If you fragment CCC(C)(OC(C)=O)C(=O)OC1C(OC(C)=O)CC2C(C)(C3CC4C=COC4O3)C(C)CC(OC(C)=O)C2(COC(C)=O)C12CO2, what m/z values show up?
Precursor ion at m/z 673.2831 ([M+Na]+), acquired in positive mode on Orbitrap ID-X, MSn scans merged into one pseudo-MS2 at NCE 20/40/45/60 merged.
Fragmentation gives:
(55.0542,144) [C4H7+]
(69.0333,187) [C4H5O+]
(73.0645,207) [C4H9O+]
(83.0489,200) [C5H7O+]
(111.0438,168) [C6H7O2+]
(115.0543,247)
(171.1169,228)
(673.2830,1000) [C33H46NaO13+]
